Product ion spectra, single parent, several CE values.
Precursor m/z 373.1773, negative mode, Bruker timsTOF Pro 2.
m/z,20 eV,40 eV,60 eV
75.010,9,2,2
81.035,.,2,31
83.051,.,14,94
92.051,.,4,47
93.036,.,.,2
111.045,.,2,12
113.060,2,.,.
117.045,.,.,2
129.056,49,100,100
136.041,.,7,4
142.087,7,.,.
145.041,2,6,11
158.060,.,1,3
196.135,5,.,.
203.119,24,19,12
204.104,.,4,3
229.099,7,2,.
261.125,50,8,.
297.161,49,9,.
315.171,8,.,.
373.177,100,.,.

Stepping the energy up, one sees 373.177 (C20H25N2O5-) lose its lead to 129.056 (C6H9O3-).
Which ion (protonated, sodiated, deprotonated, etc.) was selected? [M-H]-. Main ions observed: 297.161 C18H21N2O2-; 261.125 C14H17N2O3-; 203.119 C12H15N2O-; 145.041 C8H5N2O-; 129.056 C6H9O3-; 111.045 C6H7O2-; 92.051 C6H6N-; 83.051 C5H7O-. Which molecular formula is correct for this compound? C20H26N2O5. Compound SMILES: O=C(COC(=O)C1(O)CCCC1)Nc1ccccc1C(=O)NC1CCCC1.
